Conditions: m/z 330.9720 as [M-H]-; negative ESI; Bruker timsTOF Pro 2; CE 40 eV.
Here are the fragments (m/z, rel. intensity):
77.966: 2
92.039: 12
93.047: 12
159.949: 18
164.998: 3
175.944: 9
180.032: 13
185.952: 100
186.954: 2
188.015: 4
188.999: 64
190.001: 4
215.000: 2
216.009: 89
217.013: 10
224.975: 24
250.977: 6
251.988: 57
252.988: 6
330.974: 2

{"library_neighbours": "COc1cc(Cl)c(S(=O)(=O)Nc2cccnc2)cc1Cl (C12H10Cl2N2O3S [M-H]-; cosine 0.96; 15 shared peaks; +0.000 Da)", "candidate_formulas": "C9H5ClN4O8 (-0.9 ppm), C12H10Cl2N2O3S (+1.1 ppm), C12H7Cl2FN2O4 (+7.8 ppm), C6H12F3O6PS2 (+8.4 ppm), C15H6ClFN2O2S (-9.0 ppm); 104 CHNOPSFCl formulas within 10 ppm", "formula": "C12H10Cl2N2O3S", "rdbe": "8", "smiles": "COc1c(S(=O)(=O)Nc2cccnc2)ccc(Cl)c1Cl"}
